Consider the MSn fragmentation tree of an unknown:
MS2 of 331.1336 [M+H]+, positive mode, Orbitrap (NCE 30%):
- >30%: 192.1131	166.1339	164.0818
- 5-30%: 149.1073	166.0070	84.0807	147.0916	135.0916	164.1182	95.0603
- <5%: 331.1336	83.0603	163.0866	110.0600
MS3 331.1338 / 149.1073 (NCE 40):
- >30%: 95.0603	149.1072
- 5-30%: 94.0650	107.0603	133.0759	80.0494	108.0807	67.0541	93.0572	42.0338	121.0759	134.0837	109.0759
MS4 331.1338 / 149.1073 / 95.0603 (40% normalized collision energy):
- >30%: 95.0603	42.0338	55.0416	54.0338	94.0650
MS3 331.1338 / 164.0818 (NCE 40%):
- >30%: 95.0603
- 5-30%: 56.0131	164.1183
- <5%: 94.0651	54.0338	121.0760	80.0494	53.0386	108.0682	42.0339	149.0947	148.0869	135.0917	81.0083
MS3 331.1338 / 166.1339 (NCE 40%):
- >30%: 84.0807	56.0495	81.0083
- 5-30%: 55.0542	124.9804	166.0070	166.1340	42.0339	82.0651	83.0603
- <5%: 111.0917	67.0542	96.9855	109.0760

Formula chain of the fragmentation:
C15H19N6OS+, minus C6H6N4OS gives C9H13N2+, minus C4H6 gives C5H7N2+
C15H19N6OS+, minus C7H9N3S gives C8H10N3O+
C15H19N6OS+, minus C6H3N3OS gives C9H16N3+
1. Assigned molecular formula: C15H18N6OS
2. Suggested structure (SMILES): c1(NC(=O)N2CCC(c3cnn(C)c3)CC2)snc(C)c1C#N
